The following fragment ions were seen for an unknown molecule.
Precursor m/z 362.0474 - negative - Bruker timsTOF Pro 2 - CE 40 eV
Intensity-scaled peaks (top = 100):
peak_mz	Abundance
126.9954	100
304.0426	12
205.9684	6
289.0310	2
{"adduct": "[M-H]-", "neutral_mass": "363.0543", "fragments": "304.0426 C12H15ClNO4S-, 205.9684 C6H5ClNO3S-, 126.9954 C6H4ClO-", "formula": "C14H18ClNO6S", "rdbe": "6", "groups": "carboxylic acid; sulfonamide; benzene ring; aryl chloride", "smiles": "c1(Cl)ccc(OCC2CCCCO2)c(S(=O)(=O)NCC(=O)O)c1"}
